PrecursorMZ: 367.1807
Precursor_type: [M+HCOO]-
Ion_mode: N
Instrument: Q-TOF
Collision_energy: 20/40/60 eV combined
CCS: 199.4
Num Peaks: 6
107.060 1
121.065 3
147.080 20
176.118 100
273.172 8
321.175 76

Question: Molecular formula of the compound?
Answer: C16H26N4OS
Question: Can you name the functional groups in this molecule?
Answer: aniline nitrogen, urea, thioether, pyridine, pyrrolidine
Question: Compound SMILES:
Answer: CCC(CSC)NC(=O)Nc1ccc(N2CCCC2)nc1C
